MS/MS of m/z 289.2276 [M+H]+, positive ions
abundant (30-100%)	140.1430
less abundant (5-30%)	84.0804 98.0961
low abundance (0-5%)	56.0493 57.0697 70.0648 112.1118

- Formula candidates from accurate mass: C18H28N2O (+0.6 ppm), C15H29FN2O2 (-3.4 ppm)
- Formula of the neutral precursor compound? C18H28N2O
- Key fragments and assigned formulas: 140.1430 C9H18N+; 98.0961 C6H12N+; 84.0804 C5H10N+; 56.0493 C3H6N+
- Identify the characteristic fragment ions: 84.0804 = tetrahydropyridinium (piperidine type), 57.0697 = butyl cation
- What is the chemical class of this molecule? Amino acids, peptides, and analogues
- What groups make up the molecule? amide, tertiary amine, benzene ring, piperidine
- Structure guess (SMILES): CCCCN1CCCCC1C(=O)Nc1c(C)cccc1C
- What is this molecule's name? Levobupivacaine
- Instrument: Orbitrap ID-X
- CE: NCE 60%
